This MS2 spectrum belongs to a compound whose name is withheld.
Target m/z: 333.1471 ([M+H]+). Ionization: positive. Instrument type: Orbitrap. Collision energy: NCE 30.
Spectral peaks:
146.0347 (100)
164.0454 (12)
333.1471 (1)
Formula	C18H16N6O
Smiles	Cc1cc(C)n(-c2cccc(NC(=O)c3cnn4cccnc34)c2)n1
